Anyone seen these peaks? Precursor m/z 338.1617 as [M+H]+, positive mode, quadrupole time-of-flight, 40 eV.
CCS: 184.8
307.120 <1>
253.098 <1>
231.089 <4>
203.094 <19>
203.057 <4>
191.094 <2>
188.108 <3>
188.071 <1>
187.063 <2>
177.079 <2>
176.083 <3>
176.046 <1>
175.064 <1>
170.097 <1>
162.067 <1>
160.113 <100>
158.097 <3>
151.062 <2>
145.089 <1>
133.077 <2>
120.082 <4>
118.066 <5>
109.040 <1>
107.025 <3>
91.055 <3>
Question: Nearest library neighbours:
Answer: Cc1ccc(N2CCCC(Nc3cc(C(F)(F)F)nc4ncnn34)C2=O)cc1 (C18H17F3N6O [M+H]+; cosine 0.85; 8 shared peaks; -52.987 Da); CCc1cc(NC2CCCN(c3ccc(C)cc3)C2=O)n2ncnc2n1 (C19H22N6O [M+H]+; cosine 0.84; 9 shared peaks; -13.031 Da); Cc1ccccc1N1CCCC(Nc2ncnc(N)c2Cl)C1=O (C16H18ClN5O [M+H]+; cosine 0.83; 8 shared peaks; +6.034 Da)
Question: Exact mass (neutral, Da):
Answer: 337.1539
Question: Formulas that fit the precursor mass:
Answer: C15H28FNO2S2 (-0.4 ppm), C18H19N5O2 (+1.6 ppm), C15H29ClNO3P (-8.7 ppm); 38 CHNOPSFCl formulas within 10 ppm
Question: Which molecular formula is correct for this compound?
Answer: C18H19N5O2
Question: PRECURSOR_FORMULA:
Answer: C18H20N5O2+
Question: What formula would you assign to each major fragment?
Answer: 231.089 C11H11N4O2+, 203.094 C10H11N4O+, 160.113 C11H14N+, 120.082 C8H10N+, 118.066 C8H8N+
Question: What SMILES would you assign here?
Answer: Cc1ccc(N2CCCC(Nc3ncnc4onc(C)c34)C2=O)cc1
